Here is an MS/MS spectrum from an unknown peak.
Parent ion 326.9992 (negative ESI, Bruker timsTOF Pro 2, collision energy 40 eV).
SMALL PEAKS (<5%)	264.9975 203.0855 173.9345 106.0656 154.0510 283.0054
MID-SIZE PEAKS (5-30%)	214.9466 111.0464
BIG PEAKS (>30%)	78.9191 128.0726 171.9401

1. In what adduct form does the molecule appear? [M-H]-
2. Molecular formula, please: C12H13BrN2O4
3. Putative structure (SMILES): O=C(NC1(C(=O)O)CCCC1)c1c[nH]c(=O)c(Br)c1
4. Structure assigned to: 1-(5-bromo-6-oxo-1,6-dihydropyridine-3-amido)cyclopentane-1-carboxylic acid
